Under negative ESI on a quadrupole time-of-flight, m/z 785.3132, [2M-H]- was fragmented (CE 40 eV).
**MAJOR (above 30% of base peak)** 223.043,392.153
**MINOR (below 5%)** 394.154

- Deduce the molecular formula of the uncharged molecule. C20H27NO5S
- What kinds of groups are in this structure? carboxylic acid; amide; sulfone; benzene ring; pyrrolidine
- Tentative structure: O=C(O)C1CC2CCCCC2N1C(=O)CS(=O)(=O)CCCc1ccccc1
- Which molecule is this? 1-[2-(3-phenylpropanesulfonyl)acetyl]-octahydro-1H-indole-2-carboxylic acid
